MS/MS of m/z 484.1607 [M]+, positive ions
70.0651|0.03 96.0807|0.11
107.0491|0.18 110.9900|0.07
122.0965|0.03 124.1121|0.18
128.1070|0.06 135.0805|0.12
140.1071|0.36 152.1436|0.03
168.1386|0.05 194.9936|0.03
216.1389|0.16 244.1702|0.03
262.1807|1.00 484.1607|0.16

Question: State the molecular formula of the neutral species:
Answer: C26H30NO4S2+
Question: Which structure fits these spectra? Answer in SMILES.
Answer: O=C(OC1C[N+]2(CCCOc3ccccc3)CCC1CC2)C(O)(c1cccs1)c1cccs1
Question: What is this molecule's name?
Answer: Aclidinium
Question: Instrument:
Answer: Orbitrap ID-X
Question: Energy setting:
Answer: stepped or merged NCE 20/45/60
